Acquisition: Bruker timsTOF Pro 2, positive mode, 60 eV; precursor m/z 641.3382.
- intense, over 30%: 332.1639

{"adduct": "[2M+Na]+", "neutral_mass": "309.1740", "formula": "C17H24FNO3"}
